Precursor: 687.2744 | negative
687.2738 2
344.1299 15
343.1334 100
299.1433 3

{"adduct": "[2M-H]-", "formula": "C15H24N2O5S", "smiles": "O=C(O)C1(C(=O)N2CCCC(S(=O)(=O)NC3CCCC3)C2)CC1", "instrument": "Bruker timsTOF Pro 2", "collision_energy": "20 eV", "ccs": "237.5"}
